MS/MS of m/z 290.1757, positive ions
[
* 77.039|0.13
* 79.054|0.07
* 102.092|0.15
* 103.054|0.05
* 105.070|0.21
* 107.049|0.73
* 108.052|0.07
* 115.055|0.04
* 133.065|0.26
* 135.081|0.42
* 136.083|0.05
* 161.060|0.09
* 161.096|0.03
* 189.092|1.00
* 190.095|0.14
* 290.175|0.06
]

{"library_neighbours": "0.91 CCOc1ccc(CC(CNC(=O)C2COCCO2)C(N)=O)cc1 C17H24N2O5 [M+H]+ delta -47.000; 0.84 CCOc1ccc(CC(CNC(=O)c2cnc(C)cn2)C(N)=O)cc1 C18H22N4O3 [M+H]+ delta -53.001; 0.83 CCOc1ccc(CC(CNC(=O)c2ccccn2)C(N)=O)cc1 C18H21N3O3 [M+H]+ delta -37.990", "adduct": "[M+H-NH3]+", "neutral_mass": "306.1943", "formula": "C17H26N2O3", "precursor_ion": "C17H24NO3+", "diagnostic_ions": "107.049 = hydroxybenzyl; 77.039 = phenyl", "smiles": "CCOc1ccc(CC(CNC(=O)C(C)(C)C)C(N)=O)cc1", "instrument": "Bruker timsTOF Pro 2", "collision_energy": "stepped 20/40/60 eV", "ccs": "170.9"}
